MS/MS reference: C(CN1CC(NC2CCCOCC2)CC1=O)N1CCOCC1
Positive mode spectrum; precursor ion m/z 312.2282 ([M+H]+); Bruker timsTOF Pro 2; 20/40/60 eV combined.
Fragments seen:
strong (>30%): 225.1604 312.2291
medium (5-30%): 81.0706 82.0657 110.0607
weak (<5%): 79.0549 99.0810 100.0763 127.0871 183.1493
